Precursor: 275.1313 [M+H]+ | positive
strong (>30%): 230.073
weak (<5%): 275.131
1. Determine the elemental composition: C16H19ClN2
2. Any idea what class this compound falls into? Pyridines and derivatives / Pheniramines
3. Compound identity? Dexchlorpheniramine
4. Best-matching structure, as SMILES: CN(C)CCC(c1ccc(Cl)cc1)c1ccccn1
5. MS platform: Orbitrap ID-X
6. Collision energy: 20% (normalized)
